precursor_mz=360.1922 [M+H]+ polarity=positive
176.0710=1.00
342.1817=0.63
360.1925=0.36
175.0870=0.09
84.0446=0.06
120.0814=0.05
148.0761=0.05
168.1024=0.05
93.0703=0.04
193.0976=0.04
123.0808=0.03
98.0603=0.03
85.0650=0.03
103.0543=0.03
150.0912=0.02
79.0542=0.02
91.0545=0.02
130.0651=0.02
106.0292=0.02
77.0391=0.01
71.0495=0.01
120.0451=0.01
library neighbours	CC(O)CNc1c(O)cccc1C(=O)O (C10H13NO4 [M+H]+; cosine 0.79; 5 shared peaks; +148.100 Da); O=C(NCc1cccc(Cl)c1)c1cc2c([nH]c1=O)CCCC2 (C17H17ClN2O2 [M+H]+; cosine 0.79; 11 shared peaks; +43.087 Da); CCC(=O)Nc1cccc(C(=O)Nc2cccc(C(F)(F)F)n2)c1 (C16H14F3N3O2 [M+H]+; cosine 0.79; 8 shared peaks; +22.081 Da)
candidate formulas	C19H25N3O4 (+1.2 ppm), C12H22F5N7 (-2.1 ppm), C11H30ClN7O2S (-5.8 ppm), C10H24F3N9S (+6.1 ppm); 49 CHNOPSFCl formulas within 10 ppm
formula	C19H25N3O4
precursor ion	C19H26N3O4+
smiles	C1CC(=O)NC(C2CCCO2)C1NC(=O)c1cc2c([nH]c1=O)CCCC2
instrument	Bruker timsTOF Pro 2
collision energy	20/40/60 eV combined
ccs	189.3
